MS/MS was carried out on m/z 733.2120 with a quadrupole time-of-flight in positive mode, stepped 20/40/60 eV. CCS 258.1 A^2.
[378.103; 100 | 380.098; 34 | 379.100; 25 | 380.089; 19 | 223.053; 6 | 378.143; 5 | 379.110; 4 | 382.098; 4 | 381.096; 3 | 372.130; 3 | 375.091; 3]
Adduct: [2M+Na]+
Formula: C16H22ClN3O2S
